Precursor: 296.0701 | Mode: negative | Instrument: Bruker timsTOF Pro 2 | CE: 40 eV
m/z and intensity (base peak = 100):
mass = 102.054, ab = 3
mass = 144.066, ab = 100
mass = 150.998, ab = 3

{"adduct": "[M-H]-", "candidate_formulas": "C14H16ClNO4 (+2.0 ppm), C15H12ClN5 (-2.5 ppm), C11H13FN5O2P (-5.8 ppm), C15H14F3NS (-8.5 ppm); 46 CHNOPSFCl formulas within 10 ppm", "formula": "C14H16ClNO4", "precursor_ion": "C14H15ClNO4-", "name": "2-{4-[2-(4-chlorophenyl)acetyl]morpholin-3-yl}acetic acid", "smiles": "O=C(O)CC1COCCN1C(=O)Cc1ccc(Cl)cc1"}
